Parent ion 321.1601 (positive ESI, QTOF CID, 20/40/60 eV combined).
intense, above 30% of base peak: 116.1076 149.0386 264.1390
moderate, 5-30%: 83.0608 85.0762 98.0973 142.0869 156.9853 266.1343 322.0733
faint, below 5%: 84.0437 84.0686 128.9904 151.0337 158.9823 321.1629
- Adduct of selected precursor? [M+H]+
- Give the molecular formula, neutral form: C12H24N4O4S
- Total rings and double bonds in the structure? 3
- In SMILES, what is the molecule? CNC(=O)N1CCN(S(=O)(=O)N2CC(C)OC(C)C2)CC1
